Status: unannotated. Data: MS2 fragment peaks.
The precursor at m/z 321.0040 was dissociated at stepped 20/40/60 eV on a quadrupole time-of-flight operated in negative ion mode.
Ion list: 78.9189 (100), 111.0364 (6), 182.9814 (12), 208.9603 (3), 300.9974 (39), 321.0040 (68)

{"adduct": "[M-H]-", "formula": "C14H12BrFN2O", "name": "2-(3-bromo-4-methylphenyl)-N-(3-fluoropyridin-4-yl)acetamide", "smiles": "O=C(Cc1ccc(C)c(Br)c1)Nc1ccncc1F"}
